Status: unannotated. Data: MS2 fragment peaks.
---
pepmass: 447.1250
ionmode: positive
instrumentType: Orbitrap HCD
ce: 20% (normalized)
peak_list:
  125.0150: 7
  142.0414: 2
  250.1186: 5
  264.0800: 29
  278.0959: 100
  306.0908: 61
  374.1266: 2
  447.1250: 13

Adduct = [M+H]+
Formula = C21H23ClN4O3S
Smiles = CCCc1cnc2c(c1SCC(=O)NCc1ccccc1Cl)c(=O)n(C)c(=O)n2C
